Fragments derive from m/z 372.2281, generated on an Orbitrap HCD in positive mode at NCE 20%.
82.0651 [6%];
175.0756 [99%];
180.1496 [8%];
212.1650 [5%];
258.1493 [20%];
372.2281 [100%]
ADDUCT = [M+H]+
CANDIDATE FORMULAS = C21H29N3O3 (-0.2 ppm), C18H30FN3O4 (-3.3 ppm), C16H29F4N3O2 (+3.3 ppm); 20 CHNOPSFCl formulas within 5 ppm
FORMULA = C21H29N3O3
GROUPS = amide; urea; benzene ring; piperidine
SMILES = CCN1CCN(C2CCN(C(=O)c3cccc(C4CCOC4)c3)CC2)C1=O
